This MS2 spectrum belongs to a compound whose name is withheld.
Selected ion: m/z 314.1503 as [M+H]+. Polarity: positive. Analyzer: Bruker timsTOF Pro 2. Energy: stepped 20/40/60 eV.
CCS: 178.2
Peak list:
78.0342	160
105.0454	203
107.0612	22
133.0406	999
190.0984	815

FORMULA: C17H19N3O3
GROUPS: amide; methoxy; nitrile; benzene ring
SMILES: COc1ccccc1OCC(C)NC(=O)c1cc(C#N)cn1C
